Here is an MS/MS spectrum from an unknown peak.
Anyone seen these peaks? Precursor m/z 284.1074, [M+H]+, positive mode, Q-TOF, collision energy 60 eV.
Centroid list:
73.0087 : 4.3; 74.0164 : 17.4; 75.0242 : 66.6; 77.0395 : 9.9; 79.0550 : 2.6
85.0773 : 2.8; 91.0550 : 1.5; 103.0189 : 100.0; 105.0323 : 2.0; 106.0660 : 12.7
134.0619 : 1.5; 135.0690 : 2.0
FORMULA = C12H17N3O3S
SMILES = CNC(=O)c1ccc(S(=O)(=O)N2CCC(N)C2)cc1
